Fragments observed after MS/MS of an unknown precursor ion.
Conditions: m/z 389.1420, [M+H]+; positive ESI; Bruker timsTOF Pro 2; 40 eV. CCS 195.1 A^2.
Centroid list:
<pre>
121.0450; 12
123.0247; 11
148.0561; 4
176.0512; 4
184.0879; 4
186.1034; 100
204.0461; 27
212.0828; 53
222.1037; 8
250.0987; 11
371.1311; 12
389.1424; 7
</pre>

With [M+H]+ as the ion type, we get M = 389.1420 - 1.0073 = 388.1347.
Accurate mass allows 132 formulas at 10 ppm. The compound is C22H17FN4O2 (+3.0 ppm, 16 rings plus double bonds).
Diagnostic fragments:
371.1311 C22H16FN4O+, loss of water (H2O)
204.0461 C11H7FNO2+, loss of C11H11N3
176.0512 C10H7FNO+, loss of C12H11N3O
148.0561 C9H7FN+, loss of C13H11N3O2
The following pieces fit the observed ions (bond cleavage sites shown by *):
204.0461 *C(=O)Cc1coc(-c2ccc(F)cc2)n1
176.0512 *Cc1coc(-c2ccc(F)cc2)n1
Top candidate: 2-[2-(4-fluorophenyl)-1,3-oxazol-4-yl]-N-{2-[(pyridin-4-yl)amino]phenyl}acetamide, C22H17FN4O2, SMILES O=C(Cc1coc(-c2ccc(F)cc2)n1)Nc1ccccc1Nc1ccncc1
